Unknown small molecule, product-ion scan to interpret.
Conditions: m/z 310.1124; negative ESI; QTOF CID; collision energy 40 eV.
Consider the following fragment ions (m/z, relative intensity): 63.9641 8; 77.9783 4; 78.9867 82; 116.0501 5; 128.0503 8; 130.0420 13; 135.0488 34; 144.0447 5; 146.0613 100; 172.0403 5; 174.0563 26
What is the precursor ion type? [M-H]-. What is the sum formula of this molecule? C15H21NO4S. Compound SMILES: CC(C)(C)S(=O)(=O)CC(=O)NC1c2ccccc2CC1O.
